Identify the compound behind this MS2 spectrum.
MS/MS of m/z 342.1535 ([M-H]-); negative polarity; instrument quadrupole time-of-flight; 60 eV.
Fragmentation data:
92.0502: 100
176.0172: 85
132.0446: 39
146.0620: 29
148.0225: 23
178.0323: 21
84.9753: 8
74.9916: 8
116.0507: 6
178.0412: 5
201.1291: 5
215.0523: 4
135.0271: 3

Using [M-H]-, the arithmetic 342.1535 + 1.0073 gives 343.1608 Da for M.
44 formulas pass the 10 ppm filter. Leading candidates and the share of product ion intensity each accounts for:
C20H25NO2S +0.5 ppm, 100%
C17H26FNO3S -2.8 ppm, 97%
C13H22FN7OS +5.0 ppm, 98%
C16H21N7S +8.3 ppm, 95%
C20H25NO2S explains the most fragment signal, so it is taken as the formula (+0.5 ppm, 9 rings plus double bonds).
Identify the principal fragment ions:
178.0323 C9H8NOS-, loss of C11H16O
176.0172 C9H6NOS-, loss of C11H18O
148.0225 C8H6NS-, loss of C12H18O2
146.0620 C9H8NO-, loss of C11H16OS
132.0446 C8H6NO-, loss of C12H18OS
116.0507 C8H6N-, loss of C12H18O2S
92.0502 C6H6N-, loss of C14H18O2S
84.9753 C3HOS-, loss of C17H23NO
74.9916 C2H3OS-, loss of C18H21NO
Correct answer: CC(C)(C)c1ccc(CS(=O)CCC(=O)Nc2ccccc2)cc1 with formula C20H25NO2S
